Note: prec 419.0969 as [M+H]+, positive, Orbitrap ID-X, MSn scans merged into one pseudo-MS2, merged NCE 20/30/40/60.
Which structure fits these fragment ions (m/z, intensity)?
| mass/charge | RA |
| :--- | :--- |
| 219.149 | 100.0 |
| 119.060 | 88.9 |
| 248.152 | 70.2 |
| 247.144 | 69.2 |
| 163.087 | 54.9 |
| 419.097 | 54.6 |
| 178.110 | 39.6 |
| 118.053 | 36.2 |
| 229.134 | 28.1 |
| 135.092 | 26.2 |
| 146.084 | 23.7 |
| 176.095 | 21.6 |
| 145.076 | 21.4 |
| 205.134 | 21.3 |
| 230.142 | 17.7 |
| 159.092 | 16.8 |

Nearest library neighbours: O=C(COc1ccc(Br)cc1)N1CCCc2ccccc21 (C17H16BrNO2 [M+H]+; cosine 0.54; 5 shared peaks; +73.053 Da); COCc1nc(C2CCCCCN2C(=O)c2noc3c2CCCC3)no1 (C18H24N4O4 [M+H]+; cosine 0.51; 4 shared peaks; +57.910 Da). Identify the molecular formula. C20H23BrN2O3. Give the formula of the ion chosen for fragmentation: C20H24BrN2O3+. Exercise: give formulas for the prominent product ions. 248.152 C14H20N2O2+, 247.144 C14H19N2O2+, 219.149 C13H19N2O+, 163.087 C9H11N2O+, 119.060 C7H7N2+. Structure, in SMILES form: CC(C)(Oc1ccc(Br)cc1)C(=O)Nc1ccccc1N1CCOCC1.
